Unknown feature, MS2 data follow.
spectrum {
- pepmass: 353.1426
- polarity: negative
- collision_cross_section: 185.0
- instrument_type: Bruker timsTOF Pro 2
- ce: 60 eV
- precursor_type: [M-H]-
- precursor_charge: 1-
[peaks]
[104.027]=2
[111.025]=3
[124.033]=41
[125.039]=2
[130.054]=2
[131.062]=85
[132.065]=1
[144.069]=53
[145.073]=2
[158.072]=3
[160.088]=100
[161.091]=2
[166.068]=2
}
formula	C19H19FN4O2
groups	urea, benzene ring, imidazole, aryl fluoride
smiles	Cc1cccc2[nH]c(CNC(=O)N3CCOc4cc(F)ccc4C3)nc12
